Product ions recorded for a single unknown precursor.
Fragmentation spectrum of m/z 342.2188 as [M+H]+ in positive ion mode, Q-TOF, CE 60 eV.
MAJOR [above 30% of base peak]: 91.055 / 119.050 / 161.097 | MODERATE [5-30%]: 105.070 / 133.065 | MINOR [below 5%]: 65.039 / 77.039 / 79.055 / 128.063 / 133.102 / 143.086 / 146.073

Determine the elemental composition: C20H27N3O2
Putative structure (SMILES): Cn1cc(C2OCCC2CNCc2cccc3c2OC(C)(C)C3)cn1
Record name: [(2,2-dimethyl-2,3-dihydro-1-benzofuran-7-yl)methyl]({[2-(1-methyl-1H-pyrazol-4-yl)oxolan-3-yl]methyl})amine
